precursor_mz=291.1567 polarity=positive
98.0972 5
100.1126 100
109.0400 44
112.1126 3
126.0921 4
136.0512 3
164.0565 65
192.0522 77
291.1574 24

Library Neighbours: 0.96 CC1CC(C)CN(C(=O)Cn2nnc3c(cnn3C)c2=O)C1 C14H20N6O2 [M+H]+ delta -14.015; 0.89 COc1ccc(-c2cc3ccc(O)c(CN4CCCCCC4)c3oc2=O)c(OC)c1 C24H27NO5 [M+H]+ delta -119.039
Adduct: [M+H]+
Neutral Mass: 290.1491
Formula: C13H18N6O2
Fragments: 192.0522 C7H6N5O2+, 164.0565 C6H6N5O+, 126.0921 C7H12NO+, 112.1126 C7H14N+, 100.1126 C6H14N+, 98.0972 C6H12N+
Smiles: CC1CCCN(C(=O)Cn2nnc3c(cnn3C)c2=O)C1
Name: 7-methyl-3-[2-(3-methylpiperidin-1-yl)-2-oxoethyl]-3H,4H,7H-pyrazolo[3,4-d][1,2,3]triazin-4-one
Instrument: Bruker timsTOF Pro 2
Collision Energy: 20 eV
Ccs: 165.8
